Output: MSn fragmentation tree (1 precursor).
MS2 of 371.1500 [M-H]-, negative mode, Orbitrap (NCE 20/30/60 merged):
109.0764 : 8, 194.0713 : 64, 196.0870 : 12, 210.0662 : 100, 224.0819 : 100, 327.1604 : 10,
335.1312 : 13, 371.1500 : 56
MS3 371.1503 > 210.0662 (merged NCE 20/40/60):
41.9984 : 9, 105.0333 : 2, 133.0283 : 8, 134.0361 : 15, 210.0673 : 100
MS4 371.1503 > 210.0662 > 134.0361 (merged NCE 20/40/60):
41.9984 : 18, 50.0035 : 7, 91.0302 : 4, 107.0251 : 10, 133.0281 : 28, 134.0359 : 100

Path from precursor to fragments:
C22H19N4O2- -(C10H11NO)-> C12H8N3O- -(C6H4)-> C6H4N3O-
Question: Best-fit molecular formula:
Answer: C22H20N4O2
Question: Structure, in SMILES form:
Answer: Cc1cccc(NC(=O)Cn2c(=O)n(-c3ccccc3)c3ncccc32)c1C
